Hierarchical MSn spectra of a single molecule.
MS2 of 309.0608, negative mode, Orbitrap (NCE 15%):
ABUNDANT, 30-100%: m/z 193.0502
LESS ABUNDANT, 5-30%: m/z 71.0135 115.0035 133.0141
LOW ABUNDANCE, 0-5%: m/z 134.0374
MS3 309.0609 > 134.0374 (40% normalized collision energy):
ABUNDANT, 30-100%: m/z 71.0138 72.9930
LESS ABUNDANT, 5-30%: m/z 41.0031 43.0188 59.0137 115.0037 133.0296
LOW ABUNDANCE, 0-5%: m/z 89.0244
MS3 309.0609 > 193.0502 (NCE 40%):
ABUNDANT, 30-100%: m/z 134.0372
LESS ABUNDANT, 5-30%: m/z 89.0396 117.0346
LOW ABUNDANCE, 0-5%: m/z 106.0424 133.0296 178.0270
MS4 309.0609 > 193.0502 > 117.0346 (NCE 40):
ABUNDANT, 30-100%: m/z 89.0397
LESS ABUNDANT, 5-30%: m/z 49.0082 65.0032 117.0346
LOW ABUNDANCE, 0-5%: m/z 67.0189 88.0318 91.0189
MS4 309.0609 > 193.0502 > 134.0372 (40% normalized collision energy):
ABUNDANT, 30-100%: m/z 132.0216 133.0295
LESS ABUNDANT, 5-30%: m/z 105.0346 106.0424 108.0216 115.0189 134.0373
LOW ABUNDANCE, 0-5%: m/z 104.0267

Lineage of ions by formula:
C14H13O8- -(C6H7O6)-> C8H6O2-
C14H13O8- -(C4H4O4)-> C10H9O4- -(C2H4O3)-> C8H5O-
C14H13O8- -(C4H4O4)-> C10H9O4- -(C2H3O2)-> C8H6O2-
Ion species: [M-H]-. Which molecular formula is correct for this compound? C14H14O8. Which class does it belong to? Cinnamic acids and derivatives / Hydroxycinnamic acids and derivatives. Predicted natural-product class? Shikimates and Phenylpropanoids > Phenylpropanoids (C6-C3) > Cinnamic acids and derivatives. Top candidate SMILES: COc1cc(C=CC(=O)OC(CC(=O)O)C(=O)O)ccc1O. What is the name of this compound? feruloyl malate.
